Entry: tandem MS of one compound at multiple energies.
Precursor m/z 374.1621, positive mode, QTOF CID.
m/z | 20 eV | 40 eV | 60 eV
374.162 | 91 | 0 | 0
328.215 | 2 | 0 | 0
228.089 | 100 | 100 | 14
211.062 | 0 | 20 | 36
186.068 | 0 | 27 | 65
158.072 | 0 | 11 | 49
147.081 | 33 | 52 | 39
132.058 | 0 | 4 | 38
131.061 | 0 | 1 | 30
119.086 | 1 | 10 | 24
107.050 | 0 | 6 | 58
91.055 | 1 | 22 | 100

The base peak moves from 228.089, C11H10N5O+, at the lowest energy to 91.055, C7H7+, at the highest.
Adduct	[M+H]+
Fragments	228.089 C11H10N5O+; 211.062 C11H7N4O+; 147.081 C10H11O+; 119.086 C9H11+; 107.050 C7H7O+; 91.055 C7H7+
Formula	C21H19N5O2
Name	1-phenyl-6-[(2,3,4,5-tetrahydro-1-benzoxepin-5-yl)amino]-1H,4H,5H-pyrazolo[3,4-d]pyrimidin-4-one
Smiles	O=c1[nH]c(NC2CCCOc3ccccc32)nc2c1cnn2-c1ccccc1
